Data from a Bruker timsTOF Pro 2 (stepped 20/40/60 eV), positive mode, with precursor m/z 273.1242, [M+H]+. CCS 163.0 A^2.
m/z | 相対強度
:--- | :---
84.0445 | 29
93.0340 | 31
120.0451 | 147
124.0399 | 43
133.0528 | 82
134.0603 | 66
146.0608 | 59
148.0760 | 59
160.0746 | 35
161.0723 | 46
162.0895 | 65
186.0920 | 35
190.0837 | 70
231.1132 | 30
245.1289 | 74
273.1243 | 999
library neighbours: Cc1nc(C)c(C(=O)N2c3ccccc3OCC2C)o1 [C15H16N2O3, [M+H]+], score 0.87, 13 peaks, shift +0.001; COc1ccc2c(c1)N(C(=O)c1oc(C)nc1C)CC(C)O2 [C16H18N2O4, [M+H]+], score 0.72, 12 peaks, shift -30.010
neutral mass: 272.1161
formula: C15H16N2O3
fragments: 245.1289 C14H17N2O2+; 161.0723 C9H9N2O+; 148.0760 C9H10NO+; 146.0608 C9H8NO+; 134.0603 C8H8NO+; 133.0528 C8H7NO+; 124.0399 C6H6NO2+; 120.0451 C7H6NO+
groups: amide, benzene ring
smiles: Cc1nc(C)c(C(=O)N2CC(C)Oc3ccccc32)o1
